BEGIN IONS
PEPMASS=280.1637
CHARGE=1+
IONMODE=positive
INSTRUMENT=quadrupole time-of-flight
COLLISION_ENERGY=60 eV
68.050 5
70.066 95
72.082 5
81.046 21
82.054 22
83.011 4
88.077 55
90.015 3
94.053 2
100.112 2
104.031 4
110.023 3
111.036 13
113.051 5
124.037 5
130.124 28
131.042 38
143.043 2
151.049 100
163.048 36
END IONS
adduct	[M+H]+
formula	C12H20F3N3O
precursor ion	C12H21F3N3O+
smiles	CC(O)CN(Cc1nccn1CC(F)(F)F)C(C)C
name	1-[(propan-2-yl)({[1-(2,2,2-trifluoroethyl)-1H-imidazol-2-yl]methyl})amino]propan-2-ol
